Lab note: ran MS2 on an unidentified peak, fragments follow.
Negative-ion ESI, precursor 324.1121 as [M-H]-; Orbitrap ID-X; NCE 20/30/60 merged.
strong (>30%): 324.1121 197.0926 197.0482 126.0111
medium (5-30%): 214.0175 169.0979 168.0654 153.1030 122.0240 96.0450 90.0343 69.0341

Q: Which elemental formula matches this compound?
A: C15H20ClN3O3
Q: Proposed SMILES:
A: CC(C(=O)Nc1ccccc1Cl)N1CCC(O)(C(N)=O)CC1
